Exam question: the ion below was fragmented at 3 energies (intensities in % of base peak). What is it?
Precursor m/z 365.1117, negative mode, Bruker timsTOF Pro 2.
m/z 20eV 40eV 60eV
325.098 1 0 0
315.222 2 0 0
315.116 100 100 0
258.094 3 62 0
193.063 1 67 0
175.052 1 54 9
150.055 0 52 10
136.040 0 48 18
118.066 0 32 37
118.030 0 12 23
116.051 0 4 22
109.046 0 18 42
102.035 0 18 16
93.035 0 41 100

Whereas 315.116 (C17H16FN2O3-) is the most intense fragment under gentle conditions, 93.035 (C6H5O-) prevails under harsh ones.
{"adduct": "[M-H]-", "fragments": "315.116 C17H16FN2O3-, 193.063 C9H9N2O3-, 150.055 C8H8NO2-, 136.040 C7H6NO2-, 118.066 C8H8N-, 118.030 C7H4NO-, 109.046 C7H6F-, 102.035 C7H4N-", "formula": "C18H17F3N2O3", "smiles": "O=C(CNC(=O)c1ccccc1OC(F)F)NCCc1ccccc1F", "name": "2-{[2-(difluoromethoxy)phenyl]formamido}-N-[2-(2-fluorophenyl)ethyl]acetamide"}
